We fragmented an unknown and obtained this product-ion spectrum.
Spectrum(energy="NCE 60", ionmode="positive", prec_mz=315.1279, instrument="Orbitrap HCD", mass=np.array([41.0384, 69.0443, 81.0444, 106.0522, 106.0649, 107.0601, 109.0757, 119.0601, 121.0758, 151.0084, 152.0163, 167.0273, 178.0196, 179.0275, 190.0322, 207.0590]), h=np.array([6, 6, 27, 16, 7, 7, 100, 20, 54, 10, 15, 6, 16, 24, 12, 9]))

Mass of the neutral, [M+H]+ basis: 315.1279 - 1.0073 = 314.1206 Da
Within 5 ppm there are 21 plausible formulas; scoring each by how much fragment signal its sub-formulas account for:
C16H18N4OS +1.6 ppm, 100%
C13H19FN4O2S -2.1 ppm, 100%
C14H23N2O2PS -3.7 ppm, 100%
C15H23ClN2OS -4.3 ppm, 97%
Coverage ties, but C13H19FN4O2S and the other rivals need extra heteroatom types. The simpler C16H18N4OS is right (+1.6 ppm; RDBE 10).
Candidate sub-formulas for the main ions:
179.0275 C8H7N2OS+, loss of C8H12N2
121.0758 C7H9N2+, loss of C9H10N2OS
119.0601 C7H7N2+, loss of C9H12N2OS
109.0757 C6H9N2+, loss of C10H10N2OS
81.0444 C4H5N2+, loss of C12H14N2OS
Structural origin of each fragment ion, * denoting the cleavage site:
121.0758 *CC(C*)Cn1ccnc1
119.0601 *CC(C*)Cn1ccnc1
81.0444 *Cn1ccnc1
What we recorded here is 6-ethoxy-2-{3-[(1H-imidazol-1-yl)methyl]azetidin-1-yl}-1,3-benzothiazole, with formula C16H18N4OS and SMILES CCOc1ccc2nc(N3CC(Cn4ccnc4)C3)sc2c1.
